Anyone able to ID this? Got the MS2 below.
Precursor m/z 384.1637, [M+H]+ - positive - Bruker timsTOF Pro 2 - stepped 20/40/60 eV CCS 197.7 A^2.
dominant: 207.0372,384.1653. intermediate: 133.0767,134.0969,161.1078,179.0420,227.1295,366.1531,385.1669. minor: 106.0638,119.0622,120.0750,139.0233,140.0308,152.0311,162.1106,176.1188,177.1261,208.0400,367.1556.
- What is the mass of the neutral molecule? 383.1558
- Precursor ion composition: C20H20F2N5O+
- Which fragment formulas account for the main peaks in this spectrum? 366.1531 C20H18F2N5+, 207.0372 C10H5F2N2O+, 161.1078 C10H13N2+
- Note: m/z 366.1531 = C20H18F2N5+
- Identify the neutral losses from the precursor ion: H2O (water) to 366.1531
- Give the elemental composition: C20H19F2N5O
- Ring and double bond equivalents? 13
- Functional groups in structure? amide; benzene ring; pyridine; piperidine; pyrazole; aryl fluoride
- Resolved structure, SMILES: O=C(Nc1ccc(N2CCCCC2)cn1)c1ccn(-c2c(F)cccc2F)n1
